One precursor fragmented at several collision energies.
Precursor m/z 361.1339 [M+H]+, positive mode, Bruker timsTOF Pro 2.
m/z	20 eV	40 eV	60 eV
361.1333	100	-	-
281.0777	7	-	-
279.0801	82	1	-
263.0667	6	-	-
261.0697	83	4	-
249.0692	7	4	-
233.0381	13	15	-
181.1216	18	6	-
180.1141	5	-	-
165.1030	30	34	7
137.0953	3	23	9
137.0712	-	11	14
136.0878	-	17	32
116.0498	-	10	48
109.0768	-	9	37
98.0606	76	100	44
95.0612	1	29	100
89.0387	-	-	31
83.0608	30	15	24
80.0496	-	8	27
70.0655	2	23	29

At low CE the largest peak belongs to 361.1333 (C17H21N4O3S+); by high CE, 95.0612 (C5H7N2+) is largest.
What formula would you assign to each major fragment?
279.0801 C13H15N2O3S+, 261.0697 C13H13N2O2S+, 233.0381 C11H9N2O2S+, 165.1030 C9H13N2O+, 137.0712 C7H9N2O+, 136.0878 C7H10N3+, 116.0498 C8H6N+, 109.0768 C6H9N2+
Identify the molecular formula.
C17H20N4O3S
Translate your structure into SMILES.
C1COC(c2cnn(C)c2)C(NS(=O)(=O)c2cccc(C)c2C#N)C1
